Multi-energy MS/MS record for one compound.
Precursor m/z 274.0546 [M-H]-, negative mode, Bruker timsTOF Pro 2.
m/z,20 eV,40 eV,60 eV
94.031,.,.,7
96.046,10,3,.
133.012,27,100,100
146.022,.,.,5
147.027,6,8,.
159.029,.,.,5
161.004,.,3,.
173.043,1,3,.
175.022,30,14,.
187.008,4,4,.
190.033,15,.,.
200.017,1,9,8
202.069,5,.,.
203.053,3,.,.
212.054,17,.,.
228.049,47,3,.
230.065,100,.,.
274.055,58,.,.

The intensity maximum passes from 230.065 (C13H12NOS-) at low energy to 133.012 (C8H5S-) at high energy.
Assigned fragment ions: 230.065 C13H12NOS-; 228.049 C13H10NOS-; 212.054 C13H10NS-; 190.033 C10H8NOS-; 175.022 C10H7OS-; 133.012 C8H5S-. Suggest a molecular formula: C14H13NO3S. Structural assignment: O=C(O)CN(C(=O)c1ccc2sccc2c1)C1CC1.
